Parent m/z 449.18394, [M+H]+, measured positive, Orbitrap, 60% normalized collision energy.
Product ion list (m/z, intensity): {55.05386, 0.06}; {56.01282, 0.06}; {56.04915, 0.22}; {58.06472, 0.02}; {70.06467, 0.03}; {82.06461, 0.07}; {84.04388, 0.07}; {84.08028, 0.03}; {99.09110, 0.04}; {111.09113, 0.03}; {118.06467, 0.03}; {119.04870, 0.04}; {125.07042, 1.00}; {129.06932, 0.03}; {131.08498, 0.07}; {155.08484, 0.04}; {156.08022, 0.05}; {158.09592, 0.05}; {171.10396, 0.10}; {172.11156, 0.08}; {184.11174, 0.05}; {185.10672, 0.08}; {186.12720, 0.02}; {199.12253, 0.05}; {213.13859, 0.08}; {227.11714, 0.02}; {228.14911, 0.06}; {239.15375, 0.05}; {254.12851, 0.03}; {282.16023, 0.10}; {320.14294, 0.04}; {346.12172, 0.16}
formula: C21H28N4O5S
name: METHYL N-({4-[4-METHYL-5-(4-METHYLPHENYL)-1,1-DIOXIDO-3-ISOTHIAZOLYL]-1,4-DIAZEPAN-1-YL}CARBONYL)ALANINATE
smiles: COC(=O)C(C)NC(=O)N1CCCN(C2=NS(=O)(=O)C(c3ccc(C)cc3)=C2C)CC1
